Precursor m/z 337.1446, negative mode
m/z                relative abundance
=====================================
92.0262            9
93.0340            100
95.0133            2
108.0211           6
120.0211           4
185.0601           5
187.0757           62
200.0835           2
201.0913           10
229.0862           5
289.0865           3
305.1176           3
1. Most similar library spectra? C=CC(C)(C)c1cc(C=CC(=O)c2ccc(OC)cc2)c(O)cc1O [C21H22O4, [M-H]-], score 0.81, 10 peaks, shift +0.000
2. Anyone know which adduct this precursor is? [M-H]-
3. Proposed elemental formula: C21H22O4
4. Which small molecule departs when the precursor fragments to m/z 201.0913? C8H8O2
5. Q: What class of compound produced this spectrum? Linear 1,3-diarylpropanoids
6. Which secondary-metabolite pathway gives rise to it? Shikimates and Phenylpropanoids > Flavonoids
7. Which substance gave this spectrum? Licochalcone E
8. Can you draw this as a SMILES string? C=C(C)C(C)c1cc(C=CC(=O)c2ccc(O)cc2)c(OC)cc1O
9. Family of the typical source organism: Fabaceae
10. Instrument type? Orbitrap ID-X
11. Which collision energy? 60% (normalized)
